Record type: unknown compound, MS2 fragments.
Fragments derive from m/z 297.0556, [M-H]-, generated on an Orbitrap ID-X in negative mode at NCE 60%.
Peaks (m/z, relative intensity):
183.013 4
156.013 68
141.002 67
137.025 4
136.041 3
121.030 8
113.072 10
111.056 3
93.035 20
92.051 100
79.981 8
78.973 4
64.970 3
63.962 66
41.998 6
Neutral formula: C12H14N2O5S. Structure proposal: O=C(CNS(=O)(=O)c1ccc(C(=O)O)cc1)NC1CC1.
